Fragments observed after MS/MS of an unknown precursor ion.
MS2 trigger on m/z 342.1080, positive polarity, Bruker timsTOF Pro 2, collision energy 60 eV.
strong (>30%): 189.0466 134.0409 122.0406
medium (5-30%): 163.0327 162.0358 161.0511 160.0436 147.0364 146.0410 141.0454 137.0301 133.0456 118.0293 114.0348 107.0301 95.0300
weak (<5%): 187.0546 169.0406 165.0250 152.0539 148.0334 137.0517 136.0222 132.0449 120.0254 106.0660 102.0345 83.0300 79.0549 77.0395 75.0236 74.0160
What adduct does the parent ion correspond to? [M+H]+
Proposed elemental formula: C18H16FN3OS
Name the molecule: 1-(2-fluorophenyl)-N-methyl-N-[3-(methylsulfanyl)phenyl]-1H-pyrazole-4-carboxamide
Please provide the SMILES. CSc1cccc(N(C)C(=O)c2cnn(-c3ccccc3F)c2)c1
